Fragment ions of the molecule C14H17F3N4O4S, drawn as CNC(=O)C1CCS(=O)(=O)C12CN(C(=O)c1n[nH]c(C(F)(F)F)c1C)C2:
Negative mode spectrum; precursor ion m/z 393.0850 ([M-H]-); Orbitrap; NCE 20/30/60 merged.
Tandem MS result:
mz,intensity,formula
327.1070,100,C14H14F3N4O2-
149.0326,81,C5H4F3N2-
329.1227,79,C14H16F3N4O2-
192.0383,72,C9H4F2N3-
79.0297,65,C4H3N2-
393.0848,55,C14H16F3N4O4S-
129.0265,35,C5H3F2N2-
41.9981,20,CNO-
301.0912,14,C12H12F3N4O2-
204.0384,13,
75.9999,10,
63.9620,9,O2S-
68.9952,9,CF3-
109.0203,7,C5H2FN2-
176.0197,6,
300.0833,4,
328.1148,4,C14H15F3N4O2-
323.0753,4,
